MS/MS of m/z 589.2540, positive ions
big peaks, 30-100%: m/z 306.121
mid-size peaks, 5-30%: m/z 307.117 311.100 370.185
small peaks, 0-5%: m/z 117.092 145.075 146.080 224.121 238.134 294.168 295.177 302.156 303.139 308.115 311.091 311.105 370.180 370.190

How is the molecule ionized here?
[2M+Na]+
Monoisotopic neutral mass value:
283.1321
Give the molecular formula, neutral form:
C16H17N3O2
Identify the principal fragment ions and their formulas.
306.121 C16H17N3NaO2+
RDBE:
10
Name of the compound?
2-methyl-4-(4-phenylpyrimidine-5-carbonyl)morpholine
Compound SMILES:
CC1CN(C(=O)c2cncnc2-c2ccccc2)CCO1
Instrument:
Bruker timsTOF Pro 2
Energy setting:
stepped 20/40/60 eV
Collision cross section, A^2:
234.9
